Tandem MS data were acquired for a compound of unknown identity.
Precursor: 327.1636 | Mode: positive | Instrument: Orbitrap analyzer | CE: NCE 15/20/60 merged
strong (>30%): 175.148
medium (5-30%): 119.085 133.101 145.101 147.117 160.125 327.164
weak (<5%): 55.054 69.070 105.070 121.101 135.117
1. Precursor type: [M+H]+
2. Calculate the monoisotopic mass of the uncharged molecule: 326.1565
3. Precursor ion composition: C18H23N4S+
4. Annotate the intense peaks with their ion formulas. 175.148 C13H19+; 160.125 C12H16+; 119.085 C9H11+
5. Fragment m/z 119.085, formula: C9H11+
6. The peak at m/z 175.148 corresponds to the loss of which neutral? C5H4N4S
7. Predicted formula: C18H22N4S
8. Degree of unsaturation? 10
9. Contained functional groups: thioether; benzene ring; imidazole; pyrimidine
10. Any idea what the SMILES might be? Cc1cc(C(C)(C)C)cc(C)c1CSc1ncnc2nc[nH]c12
